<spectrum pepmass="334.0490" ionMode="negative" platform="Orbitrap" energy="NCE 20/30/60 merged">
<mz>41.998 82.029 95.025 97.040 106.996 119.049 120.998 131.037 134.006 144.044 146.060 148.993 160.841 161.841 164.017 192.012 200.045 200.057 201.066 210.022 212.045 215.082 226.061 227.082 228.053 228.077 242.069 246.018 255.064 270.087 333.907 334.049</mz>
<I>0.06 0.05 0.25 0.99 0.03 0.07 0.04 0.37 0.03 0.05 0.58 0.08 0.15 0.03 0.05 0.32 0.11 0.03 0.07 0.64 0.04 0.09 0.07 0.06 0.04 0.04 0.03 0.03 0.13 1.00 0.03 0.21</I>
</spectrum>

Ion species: [M-H]-. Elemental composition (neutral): C14H13N3O5S. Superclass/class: Organoheterocyclic compounds > Benzothiazines. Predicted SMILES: Cc1cc(NC(=O)C2=C(O)c3ccccc3S(=O)(=O)N2C)no1. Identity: isoxicam.
